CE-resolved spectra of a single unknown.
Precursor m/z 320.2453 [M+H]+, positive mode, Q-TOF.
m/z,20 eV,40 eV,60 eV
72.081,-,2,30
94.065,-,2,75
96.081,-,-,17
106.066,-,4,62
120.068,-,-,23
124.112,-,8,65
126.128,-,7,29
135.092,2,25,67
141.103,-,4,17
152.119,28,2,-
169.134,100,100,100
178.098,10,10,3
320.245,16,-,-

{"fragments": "178.098 C9H12N3O+; 169.134 C9H17N2O+; 152.119 C8H14N3+; 141.103 C7H13N2O+; 135.092 C8H11N2+; 126.128 C8H16N+; 124.112 C8H14N+; 120.068 C7H8N2+", "formula": "C17H29N5O", "smiles": "CCN1CCCC(CNC(=O)NCc2cccc(N(C)C)n2)C1", "name": "1-{[6-(dimethylamino)pyridin-2-yl]methyl}-3-[(1-ethylpiperidin-3-yl)methyl]urea"}
